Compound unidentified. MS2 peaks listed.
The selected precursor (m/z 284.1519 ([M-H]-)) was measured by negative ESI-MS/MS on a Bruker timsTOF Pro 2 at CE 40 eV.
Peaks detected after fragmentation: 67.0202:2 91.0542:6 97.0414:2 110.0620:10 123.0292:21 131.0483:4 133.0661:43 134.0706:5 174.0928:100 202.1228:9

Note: [M-H]- assumed; M = 284.1519 + 1.0073 = 285.1592 Da.
Filtering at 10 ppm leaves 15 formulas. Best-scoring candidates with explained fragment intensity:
C15H19N5O +0.8 ppm, 100%
C12H20FN5O2 -3.2 ppm, 100%
C13H24N3O2P -5.0 ppm, 90%
C8H24N5O4P +9.1 ppm, 88%
Fragment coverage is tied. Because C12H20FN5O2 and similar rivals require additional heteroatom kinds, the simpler C15H19N5O is chosen (+0.8 ppm; RDBE 9).
What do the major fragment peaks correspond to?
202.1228 C13H16NO-, loss of C2H2N4
174.0928 C11H12NO-, loss of C4H6N4
123.0292 C4H3N4O-, loss of C11H15N
110.0620 C6H8NO-, loss of C9H10N4
91.0542 C7H7-, loss of C8H11N5O
Structure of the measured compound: 1-[2-(4-methylphenyl)pyrrolidin-1-yl]-3-(2H-1,2,3,4-tetrazol-5-yl)propan-1-one, C15H19N5O, Cc1ccc(C2CCCN2C(=O)CCc2nn[nH]n2)cc1.
